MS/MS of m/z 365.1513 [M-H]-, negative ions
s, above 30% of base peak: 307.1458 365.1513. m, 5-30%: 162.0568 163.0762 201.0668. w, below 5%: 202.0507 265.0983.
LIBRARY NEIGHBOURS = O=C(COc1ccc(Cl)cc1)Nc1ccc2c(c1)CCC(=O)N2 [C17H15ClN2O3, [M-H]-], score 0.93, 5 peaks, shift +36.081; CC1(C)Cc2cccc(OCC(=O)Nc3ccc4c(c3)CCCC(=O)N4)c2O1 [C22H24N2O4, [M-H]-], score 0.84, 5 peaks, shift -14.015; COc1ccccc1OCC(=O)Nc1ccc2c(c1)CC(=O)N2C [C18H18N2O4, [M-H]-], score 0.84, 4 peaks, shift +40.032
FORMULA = C21H22N2O4
NAME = 2-[(2,2-dimethyl-2,3-dihydro-1-benzofuran-7-yl)oxy]-N-(2-oxo-1,2,3,4-tetrahydroquinolin-7-yl)acetamide
SMILES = CC1(C)Cc2cccc(OCC(=O)Nc3ccc4c(c3)NC(=O)CC4)c2O1
INSTRUMENT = Bruker timsTOF Pro 2
COLLISION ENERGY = 20 eV
CCS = 198.6
